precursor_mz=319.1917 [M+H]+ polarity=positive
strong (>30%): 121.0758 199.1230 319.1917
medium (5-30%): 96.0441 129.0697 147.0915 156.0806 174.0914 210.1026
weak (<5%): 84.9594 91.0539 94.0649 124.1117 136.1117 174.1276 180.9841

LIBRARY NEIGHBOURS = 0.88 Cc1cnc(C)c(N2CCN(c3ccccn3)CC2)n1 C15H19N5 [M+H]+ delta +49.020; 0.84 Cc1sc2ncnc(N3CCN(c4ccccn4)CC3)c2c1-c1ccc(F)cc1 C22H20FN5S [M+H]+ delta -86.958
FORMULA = C20H22N4
FRAGMENTS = 210.1026 C13H12N3+; 199.1230 C13H15N2+; 156.0806 C11H10N+; 147.0915 C9H11N2+; 121.0758 C7H9N2+
NAME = 3,7-dimethyl-2-[4-(2-pyridinyl)-1-piperazinyl]quinoline
SMILES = Cc1ccc2cc(C)c(N3CCN(c4ccccn4)CC3)nc2c1
INSTRUMENT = Orbitrap ID-X
COLLISION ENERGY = merged NCE 20/30/45/60
